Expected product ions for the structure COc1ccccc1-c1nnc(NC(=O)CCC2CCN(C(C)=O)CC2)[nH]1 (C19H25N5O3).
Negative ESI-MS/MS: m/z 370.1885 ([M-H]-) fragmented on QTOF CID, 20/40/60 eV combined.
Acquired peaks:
MAJOR: [174.0548, 189.0783 [C9H9N4O-], 370.1891 [C19H24N5O3-]]
MODERATE: [118.0294]
